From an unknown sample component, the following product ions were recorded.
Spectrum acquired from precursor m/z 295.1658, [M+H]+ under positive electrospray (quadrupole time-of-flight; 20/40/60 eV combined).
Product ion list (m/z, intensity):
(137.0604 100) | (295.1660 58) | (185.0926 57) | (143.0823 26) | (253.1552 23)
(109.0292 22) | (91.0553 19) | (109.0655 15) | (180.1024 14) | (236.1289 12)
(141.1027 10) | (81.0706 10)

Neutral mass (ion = [M+H]+): 295.1658 - 1.0073 = 294.1585 Da.
21 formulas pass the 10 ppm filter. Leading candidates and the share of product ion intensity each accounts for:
C8H22N8O2S -0.4 ppm, 54%
C15H22N2O4 +1.9 ppm, 100%
C8H19FN8O3 +7.2 ppm, 60%
C15H22N2O4 explains the most fragment signal, so it is taken as the formula (+1.9 ppm, 6 rings plus double bonds).
How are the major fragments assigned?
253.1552 C13H21N2O3+, loss of ketene (C2H2O)
185.0926 C8H13N2O3+, loss of C7H10O
143.0823 C6H11N2O2+, loss of C9H12O2
137.0604 C8H9O2+, loss of C7H14N2O2
109.0655 C7H9O+, loss of C8H14N2O3
109.0292 C6H5O2+, loss of C9H18N2O2
91.0553 C7H7+, loss of C8H16N2O4
Answer: C15H22N2O4, CC(=O)NCC1CN(C(=O)c2occc2C(C)C)CCO1
FYI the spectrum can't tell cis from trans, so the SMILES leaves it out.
